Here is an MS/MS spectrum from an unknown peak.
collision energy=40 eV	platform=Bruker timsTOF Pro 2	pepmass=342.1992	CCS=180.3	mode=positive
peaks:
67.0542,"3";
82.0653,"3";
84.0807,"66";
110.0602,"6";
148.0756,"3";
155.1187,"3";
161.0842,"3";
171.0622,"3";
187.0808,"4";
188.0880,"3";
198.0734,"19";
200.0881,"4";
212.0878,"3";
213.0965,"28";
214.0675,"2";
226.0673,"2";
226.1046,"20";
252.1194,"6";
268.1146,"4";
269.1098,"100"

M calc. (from [M+H]+): 342.1992 - 1.0073 = 341.1919 Da
Accurate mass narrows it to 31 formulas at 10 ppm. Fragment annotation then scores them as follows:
C17H25F2N3O2 +1.3 ppm, 100%
C12H23N9O3 -1.4 ppm, 100%
C20H24FN3O +4.6 ppm, 100%
The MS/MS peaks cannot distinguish C17H25F2N3O2 from C12H23N9O3. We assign C17H25F2N3O2 (+1.3 ppm error, RDBE 6).
Identify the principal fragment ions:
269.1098 C13H15F2N2O2+, loss of C4H11N
268.1146 C14H16F2NO2+, loss of C3H10N2
252.1194 C14H16F2NO+, loss of C3H10N2O
226.1046 C12H14F2NO+, loss of C5H12N2O
213.0965 C11H13F2NO+, loss of C6H13N2O
198.0734 C10H10F2NO+, loss of C7H16N2O
187.0808 C9H11F2NO+, loss of C8H15N2O
110.0602 C6H8NO+, loss of C11H18F2N2O
84.0807 C5H10N+, loss of C12H16F2N2O2; tetrahydropyridinium (piperidine type)
Interpreted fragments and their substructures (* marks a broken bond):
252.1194 *CCC(CC*)Nc1ccc(C)c(OCC(F)F)c1
198.0734 *C(*)Nc1ccc(C)c(OCC(F)F)c1
187.0808 *Nc1ccc(C)c(OCC(F)F)c1
110.0602 *C(=O)N1CCC(*)CC1
Correct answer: CCNC(=O)N1CCC(Nc2ccc(C)c(OCC(F)F)c2)CC1 with formula C17H25F2N3O2
